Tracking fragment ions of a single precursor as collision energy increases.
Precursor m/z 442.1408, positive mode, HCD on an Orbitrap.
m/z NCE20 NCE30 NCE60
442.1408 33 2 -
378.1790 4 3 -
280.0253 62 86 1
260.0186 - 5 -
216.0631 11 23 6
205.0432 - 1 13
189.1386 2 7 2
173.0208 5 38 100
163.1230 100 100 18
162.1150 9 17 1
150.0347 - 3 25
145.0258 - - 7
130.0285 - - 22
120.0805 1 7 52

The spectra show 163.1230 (C10H15N2+) as the strongest signal at low energy, with 173.0208 (C8H4F3O+) taking its place at high energy.
- What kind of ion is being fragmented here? [M+H]+
- Predicted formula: C20H22F3N3O3S
- What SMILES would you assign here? O=C(NCCS(=O)(=O)N1CCN(c2ccccc2)CC1)c1ccccc1C(F)(F)F
